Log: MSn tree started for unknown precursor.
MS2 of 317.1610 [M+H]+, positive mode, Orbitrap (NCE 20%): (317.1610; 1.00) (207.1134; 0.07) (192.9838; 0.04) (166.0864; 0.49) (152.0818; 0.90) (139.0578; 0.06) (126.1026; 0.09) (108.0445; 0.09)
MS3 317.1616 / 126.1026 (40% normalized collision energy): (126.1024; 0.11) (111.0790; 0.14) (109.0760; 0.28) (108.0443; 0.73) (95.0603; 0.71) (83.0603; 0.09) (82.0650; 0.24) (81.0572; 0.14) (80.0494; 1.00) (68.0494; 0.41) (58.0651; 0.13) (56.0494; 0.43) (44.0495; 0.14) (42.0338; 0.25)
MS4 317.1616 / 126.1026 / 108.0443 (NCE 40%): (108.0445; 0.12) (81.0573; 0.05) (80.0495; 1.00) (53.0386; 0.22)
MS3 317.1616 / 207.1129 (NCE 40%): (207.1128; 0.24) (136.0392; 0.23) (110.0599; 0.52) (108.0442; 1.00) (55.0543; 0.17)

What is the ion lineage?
C16H21N4O3+, minus C10H9NO3 gives C6H12N3+
- Candidate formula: C16H20N4O3
- Annotation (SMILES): CCc1nn(C)cc1NC(=O)Nc1ccc2c(c1)OC(C)(C)O2
